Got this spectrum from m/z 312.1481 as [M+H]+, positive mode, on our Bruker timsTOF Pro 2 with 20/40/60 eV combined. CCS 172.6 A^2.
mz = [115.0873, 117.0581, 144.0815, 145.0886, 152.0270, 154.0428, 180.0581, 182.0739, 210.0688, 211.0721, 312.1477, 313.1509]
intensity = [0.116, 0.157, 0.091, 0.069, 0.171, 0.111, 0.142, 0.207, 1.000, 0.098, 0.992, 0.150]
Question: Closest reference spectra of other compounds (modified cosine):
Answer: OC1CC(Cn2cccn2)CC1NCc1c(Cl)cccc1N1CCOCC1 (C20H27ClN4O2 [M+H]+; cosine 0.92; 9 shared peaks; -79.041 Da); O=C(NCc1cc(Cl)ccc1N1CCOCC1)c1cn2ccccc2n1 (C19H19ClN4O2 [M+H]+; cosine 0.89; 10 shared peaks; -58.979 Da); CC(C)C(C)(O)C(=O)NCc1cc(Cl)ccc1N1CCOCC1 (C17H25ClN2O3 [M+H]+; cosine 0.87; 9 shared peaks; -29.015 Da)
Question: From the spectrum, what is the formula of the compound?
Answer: C15H22ClN3O2
Question: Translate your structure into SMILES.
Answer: CN(C)CC(=O)NCc1cc(Cl)ccc1N1CCOCC1
Question: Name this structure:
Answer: N-{[5-chloro-2-(morpholin-4-yl)phenyl]methyl}-2-(dimethylamino)acetamide
